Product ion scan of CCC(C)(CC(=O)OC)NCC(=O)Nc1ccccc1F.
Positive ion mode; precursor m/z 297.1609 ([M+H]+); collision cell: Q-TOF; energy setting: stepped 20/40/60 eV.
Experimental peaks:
69.070 15 <C5H9+>; 87.081 14 <C5H11O+>; 92.050 12 <C6H6N+>; 112.056 100 <C6H7FN+>; 129.092 7 <C7H13O2+>; 169.078 99 <C8H10FN2O+>; 223.125 29 <C12H16FN2O+>; 297.161 16 <C15H22FN2O3+>
CCS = 169.6
